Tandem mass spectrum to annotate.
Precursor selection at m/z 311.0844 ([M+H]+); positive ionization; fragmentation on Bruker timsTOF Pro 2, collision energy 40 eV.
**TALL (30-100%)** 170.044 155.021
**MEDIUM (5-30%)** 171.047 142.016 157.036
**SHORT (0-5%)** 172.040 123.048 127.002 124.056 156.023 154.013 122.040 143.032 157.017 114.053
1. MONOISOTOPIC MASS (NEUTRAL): 310.0763
2. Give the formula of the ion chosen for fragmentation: C12H15F4N2OS+
3. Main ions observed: 170.044 C8H9FNS+; 127.002 C6H4FS+; 124.056 C7H7FN+; 123.048 C7H6FN+
4. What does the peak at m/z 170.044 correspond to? C8H9FNS+
5. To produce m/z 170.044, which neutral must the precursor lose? C4H6F3NO
6. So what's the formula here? C12H14F4N2OS
7. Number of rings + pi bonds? 5
8. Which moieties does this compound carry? amide; aniline nitrogen; thioether; benzene ring; trifluoromethyl; aryl fluoride
9. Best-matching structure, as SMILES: CSc1ccc(NCC(=O)N(C)CC(F)(F)F)cc1F
10. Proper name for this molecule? 2-{[3-fluoro-4-(methylsulfanyl)phenyl]amino}-N-methyl-N-(2,2,2-trifluoroethyl)acetamide
